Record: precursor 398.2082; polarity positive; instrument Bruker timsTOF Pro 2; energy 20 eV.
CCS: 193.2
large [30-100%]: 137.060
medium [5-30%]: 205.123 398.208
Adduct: [M+H]+
Neutral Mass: 397.2002
Formula: C22H27N3O4
Groups: amide, methoxy, secondary amine, benzene ring, pyrrolidine
Name: 5-{2-azabicyclo[2.1.1]hexan-5-yl}-N-{[4-(cyclopentyloxy)-3-methoxyphenyl]methyl}-1,3-oxazole-4-carboxamide
Smiles: c1(C2C3CNC2C3)ocnc1C(=O)NCc1ccc(OC2CCCC2)c(OC)c1
